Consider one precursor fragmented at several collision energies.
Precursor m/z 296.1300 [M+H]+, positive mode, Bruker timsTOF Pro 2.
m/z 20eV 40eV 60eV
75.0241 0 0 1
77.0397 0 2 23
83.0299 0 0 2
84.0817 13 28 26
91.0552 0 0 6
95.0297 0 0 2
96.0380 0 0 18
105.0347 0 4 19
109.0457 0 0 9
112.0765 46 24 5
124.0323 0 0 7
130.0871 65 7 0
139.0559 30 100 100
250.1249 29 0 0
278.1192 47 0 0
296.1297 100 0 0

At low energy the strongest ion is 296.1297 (C15H19FNO4+), but at high energy 139.0559 (C8H8FO+) outgrows it.
1. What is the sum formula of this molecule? C15H18FNO4
2. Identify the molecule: 1-[2-(3-fluoro-4-methoxyphenyl)acetyl]piperidine-3-carboxylic acid
3. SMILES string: COc1ccc(CC(=O)N2CCCC(C(=O)O)C2)cc1F
